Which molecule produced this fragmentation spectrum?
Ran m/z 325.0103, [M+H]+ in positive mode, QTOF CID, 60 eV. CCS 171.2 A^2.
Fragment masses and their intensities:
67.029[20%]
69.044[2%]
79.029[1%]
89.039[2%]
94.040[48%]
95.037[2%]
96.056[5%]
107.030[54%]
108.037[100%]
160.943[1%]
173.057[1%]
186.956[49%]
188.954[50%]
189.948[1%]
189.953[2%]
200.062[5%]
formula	C12H10BrFN4O
smiles	Nc1nccnc1C(=O)NCc1cc(Br)ccc1F
